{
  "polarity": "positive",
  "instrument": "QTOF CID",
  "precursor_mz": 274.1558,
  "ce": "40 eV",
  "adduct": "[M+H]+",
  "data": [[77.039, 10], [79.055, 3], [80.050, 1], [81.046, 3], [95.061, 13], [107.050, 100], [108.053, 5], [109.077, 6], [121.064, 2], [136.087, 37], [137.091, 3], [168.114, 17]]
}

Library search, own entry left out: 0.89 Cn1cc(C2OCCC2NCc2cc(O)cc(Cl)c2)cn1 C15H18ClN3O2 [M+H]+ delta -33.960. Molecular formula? C15H19N3O2. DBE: 8. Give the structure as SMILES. COCc1nc(C)cc(N(C)Cc2ccc(O)cc2)n1.
